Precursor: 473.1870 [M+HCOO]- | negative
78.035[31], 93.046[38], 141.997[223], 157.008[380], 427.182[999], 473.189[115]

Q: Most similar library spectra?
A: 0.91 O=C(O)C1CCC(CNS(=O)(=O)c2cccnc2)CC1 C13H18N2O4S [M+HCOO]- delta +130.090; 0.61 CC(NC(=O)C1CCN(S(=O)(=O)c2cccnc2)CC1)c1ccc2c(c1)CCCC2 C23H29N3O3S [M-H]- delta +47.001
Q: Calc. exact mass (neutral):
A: 428.1882
Q: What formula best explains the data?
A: C22H28N4O3S
Q: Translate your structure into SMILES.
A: c1cccc2c1CN(CCNC(=O)C1CCN(S(=O)(=O)c3cccnc3)CC1)CC2
Q: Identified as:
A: 1-(pyridine-3-sulfonyl)-N-[2-(1,2,3,4-tetrahydroisoquinolin-2-yl)ethyl]piperidine-4-carboxamide
Q: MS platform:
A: Bruker timsTOF Pro 2
Q: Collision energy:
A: stepped 20/40/60 eV
Q: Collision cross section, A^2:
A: 208.0
